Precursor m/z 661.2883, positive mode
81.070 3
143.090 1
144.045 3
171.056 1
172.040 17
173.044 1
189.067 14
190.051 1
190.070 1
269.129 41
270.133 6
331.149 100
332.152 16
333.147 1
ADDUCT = [2M+H]+
NEUTRAL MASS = 330.1402
FORMULA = C18H22N2O2S
RDBE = 9
GROUPS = amide, thioether, benzene ring, pyridine
NAME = N-[3-(ethylsulfanyl)cyclohexyl]-1-oxo-1,2-dihydroisoquinoline-3-carboxamide
SMILES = CCSC1CCCC(NC(=O)c2cc3ccccc3c(=O)[nH]2)C1
INSTRUMENT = Bruker timsTOF Pro 2
COLLISION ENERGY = 20/40/60 eV combined
CCS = 270.0
